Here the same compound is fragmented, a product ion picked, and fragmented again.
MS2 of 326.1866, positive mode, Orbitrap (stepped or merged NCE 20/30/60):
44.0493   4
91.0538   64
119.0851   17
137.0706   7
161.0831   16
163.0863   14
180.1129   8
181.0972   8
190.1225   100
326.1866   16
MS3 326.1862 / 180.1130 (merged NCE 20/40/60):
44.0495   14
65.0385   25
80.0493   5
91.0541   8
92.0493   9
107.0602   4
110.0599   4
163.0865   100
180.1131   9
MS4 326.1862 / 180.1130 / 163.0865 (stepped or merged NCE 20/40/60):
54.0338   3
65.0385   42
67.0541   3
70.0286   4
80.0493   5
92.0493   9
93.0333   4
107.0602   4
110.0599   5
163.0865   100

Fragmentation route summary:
C19H24N3O2+, minus C10H10O gives C9H14N3O+, minus H3N gives C9H11N2O+
Q: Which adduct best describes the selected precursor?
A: [M+H]+
Q: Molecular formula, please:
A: C19H23N3O2
Q: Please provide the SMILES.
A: CCC(C(=O)NCCn1cnc(C2CC2)cc1=O)c1ccccc1
